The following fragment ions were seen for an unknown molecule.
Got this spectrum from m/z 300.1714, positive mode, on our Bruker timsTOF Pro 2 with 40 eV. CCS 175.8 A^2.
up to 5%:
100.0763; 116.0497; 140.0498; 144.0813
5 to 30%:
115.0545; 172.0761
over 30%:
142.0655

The [M+H]+ assignment implies a neutral mass of 300.1714 - 1.0073 = 299.1641 Da.
Only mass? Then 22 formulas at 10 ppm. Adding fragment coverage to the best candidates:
C9H23ClFN7O +1.5 ppm, 17%
C8H23FN7O2P +2.1 ppm, 98%
C17H21N3O2 +2.5 ppm, 100%
C10H18FN9O +7.7 ppm, 29%
C17H21N3O2 (+2.5 ppm, RDBE 9) gives the best fit to the product ions.
Taking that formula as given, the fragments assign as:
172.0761 C11H10NO+, loss of C6H12N2O
142.0655 C10H8N+, loss of C7H14N2O2
140.0498 C10H6N+, loss of C7H16N2O2
Bond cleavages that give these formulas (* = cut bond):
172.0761 *Cc1cc2ccccc2nc1OC
142.0655 *Cc1cc2ccccc2nc1*
140.0498 *Cc1cc2ccccc2nc1*
Taken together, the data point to 3-({[(2-methoxyquinolin-3-yl)methyl]amino}methyl)piperidin-2-one (C17H21N3O2; COc1nc2ccccc2cc1CNCC1CCCNC1=O).
Stereochemistry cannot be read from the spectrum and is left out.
